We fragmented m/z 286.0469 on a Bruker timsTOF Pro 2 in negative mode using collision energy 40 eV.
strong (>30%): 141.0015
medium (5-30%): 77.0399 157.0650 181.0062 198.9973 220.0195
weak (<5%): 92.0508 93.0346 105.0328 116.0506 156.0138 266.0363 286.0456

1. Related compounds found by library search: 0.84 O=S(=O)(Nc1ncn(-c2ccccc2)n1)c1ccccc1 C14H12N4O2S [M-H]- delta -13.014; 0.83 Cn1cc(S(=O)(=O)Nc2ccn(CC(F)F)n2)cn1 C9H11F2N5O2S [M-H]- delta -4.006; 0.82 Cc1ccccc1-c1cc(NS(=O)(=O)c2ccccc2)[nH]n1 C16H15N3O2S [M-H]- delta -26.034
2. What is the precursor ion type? [M-H]-
3. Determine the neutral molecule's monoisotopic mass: 287.0540
4. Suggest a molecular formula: C11H11F2N3O2S
5. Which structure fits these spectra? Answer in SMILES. C(F)(F)Cn1ccc(NS(=O)(=O)c2ccccc2)n1
6. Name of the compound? N-[1-(2,2-difluoroethyl)-1H-pyrazol-3-yl]benzenesulfonamide
